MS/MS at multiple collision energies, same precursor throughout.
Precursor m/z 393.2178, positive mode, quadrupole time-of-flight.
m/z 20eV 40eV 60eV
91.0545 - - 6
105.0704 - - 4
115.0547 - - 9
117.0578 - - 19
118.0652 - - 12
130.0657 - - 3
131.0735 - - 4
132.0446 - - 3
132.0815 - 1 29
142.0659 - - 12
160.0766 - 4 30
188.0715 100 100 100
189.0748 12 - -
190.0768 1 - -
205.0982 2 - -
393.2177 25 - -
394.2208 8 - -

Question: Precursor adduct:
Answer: [M+H]+
Question: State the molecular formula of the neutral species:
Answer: C24H28N2O3
Question: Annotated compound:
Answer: 1-methyl-N-{[4-(2-methylphenyl)oxan-4-yl]methyl}-2-oxo-1,2,3,4-tetrahydroquinoline-6-carboxamide
Question: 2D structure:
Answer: Cc1ccccc1C1(CNC(=O)c2ccc3c(c2)CCC(=O)N3C)CCOCC1
